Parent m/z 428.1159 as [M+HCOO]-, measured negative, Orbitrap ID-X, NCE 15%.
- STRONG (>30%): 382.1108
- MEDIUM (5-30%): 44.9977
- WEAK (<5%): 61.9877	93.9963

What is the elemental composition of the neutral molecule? C16H22ClN5O2S
Can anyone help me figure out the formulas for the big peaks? 382.1108 C16H21ClN5O2S-
Predicted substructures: tertiary amine; sulfonamide; benzene ring; piperidine; aryl chloride
Output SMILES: CNS(=O)(=O)C1CCN(Cc2nnc(-c3ccc(Cl)cc3)n2C)CC1
